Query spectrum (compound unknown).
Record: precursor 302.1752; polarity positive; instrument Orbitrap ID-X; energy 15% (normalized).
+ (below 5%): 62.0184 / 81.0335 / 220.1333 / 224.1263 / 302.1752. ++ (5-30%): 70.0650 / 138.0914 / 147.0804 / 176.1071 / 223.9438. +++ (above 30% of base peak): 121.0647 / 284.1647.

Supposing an [M+H]+ ion, M works out to 302.1752 - 1.0073 = 301.1679 Da.
The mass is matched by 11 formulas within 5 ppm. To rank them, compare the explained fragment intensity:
C18H23NO3 +0.4 ppm, 92%
C11H23N7OS -1.8 ppm, 92%
C12H24N5O2P +3.9 ppm, 62%
C13H24ClN5O +3.3 ppm, 49%
C8H21F2N7O3 +1.8 ppm, 48%
Coverage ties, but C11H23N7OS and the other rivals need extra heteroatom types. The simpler C18H23NO3 is right (+0.4 ppm; RDBE 8).
Which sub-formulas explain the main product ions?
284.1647 C18H22NO2+, loss of water (H2O)
176.1071 C11H14NO+, loss of C7H10O2
147.0804 C10H11O+, loss of C8H13NO2
138.0914 C8H12NO+, loss of C10H12O2
121.0647 C8H9O+, loss of C10H15NO2
Proposed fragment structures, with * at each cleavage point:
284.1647 *C(C)(CNC(=O)CCCc1ccccc1)Cc1ccco1
176.1071 *CNC(=O)CCCc1ccccc1
147.0804 *C(=O)CCCc1ccccc1
138.0914 *NCC(*)(C)Cc1ccco1
We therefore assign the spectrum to CC(O)(CNC(=O)CCCc1ccccc1)Cc1ccco1, a compound of formula C18H23NO3.
